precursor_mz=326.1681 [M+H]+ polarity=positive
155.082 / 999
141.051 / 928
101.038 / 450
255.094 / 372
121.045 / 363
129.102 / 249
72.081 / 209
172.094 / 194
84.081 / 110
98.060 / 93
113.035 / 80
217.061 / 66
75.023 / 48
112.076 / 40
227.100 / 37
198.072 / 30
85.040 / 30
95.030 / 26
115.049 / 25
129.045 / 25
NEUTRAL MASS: 325.1602
FORMULA: C16H21F2N3O2
FRAGMENTS: 255.094 C12H13F2N2O2+, 155.082 C7H11N2O2+, 141.051 C8H7F2+, 129.102 C6H13N2O+, 101.038 C8H5+
SMILES: CC(c1cc(F)ccc1F)N(C)C(=O)NCC(=O)N1CCCC1
INSTRUMENT: Bruker timsTOF Pro 2
COLLISION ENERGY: 20/40/60 eV combined
CCS: 176.1
